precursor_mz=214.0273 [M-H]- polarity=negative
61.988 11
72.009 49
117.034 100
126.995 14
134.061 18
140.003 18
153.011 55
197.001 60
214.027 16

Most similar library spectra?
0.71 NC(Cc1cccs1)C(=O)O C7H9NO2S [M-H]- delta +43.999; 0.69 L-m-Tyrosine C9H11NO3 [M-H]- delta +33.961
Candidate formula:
C9H10ClNO3
Compound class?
Carboxylic acids and derivatives / Amino acids, peptides, and analogues
Origin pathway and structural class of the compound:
Amino acids and Peptides > Small peptides > Aminoacids
Substructure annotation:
carboxylic acid, phenol, primary amine, benzene ring, aryl chloride
Which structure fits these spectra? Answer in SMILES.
NC(Cc1ccc(O)c(Cl)c1)C(=O)O
Name:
3-Chloro-L-tyrosine
Which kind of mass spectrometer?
Orbitrap ID-X
Energy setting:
30% (normalized)
